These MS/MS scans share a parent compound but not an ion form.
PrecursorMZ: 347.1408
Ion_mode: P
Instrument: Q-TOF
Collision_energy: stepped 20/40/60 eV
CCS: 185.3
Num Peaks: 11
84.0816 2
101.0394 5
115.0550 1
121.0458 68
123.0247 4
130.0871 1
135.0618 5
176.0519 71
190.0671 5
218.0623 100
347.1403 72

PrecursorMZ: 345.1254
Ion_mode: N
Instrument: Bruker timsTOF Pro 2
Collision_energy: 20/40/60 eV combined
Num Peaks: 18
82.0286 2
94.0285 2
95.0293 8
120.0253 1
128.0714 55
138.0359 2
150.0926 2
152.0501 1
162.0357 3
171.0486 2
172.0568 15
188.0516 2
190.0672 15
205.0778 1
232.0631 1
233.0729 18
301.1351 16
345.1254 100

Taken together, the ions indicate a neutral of 346.1335 from 347.1408 as [M+H]+, 346.1327 from 345.1254 as [M-H]-.
1. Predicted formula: C18H19FN2O4
2. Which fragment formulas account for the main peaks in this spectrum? from the [M-H]- precursor, 301.1351 C17H18FN2O2-; 233.0729 C12H10FN2O2-; 190.0672 C11H9FNO-; 172.0568 C11H7FN-; 128.0714 C6H10NO2-
3. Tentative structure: CC1(C(=O)O)CCN(C(=O)CCc2ncc(-c3ccc(F)cc3)o2)C1
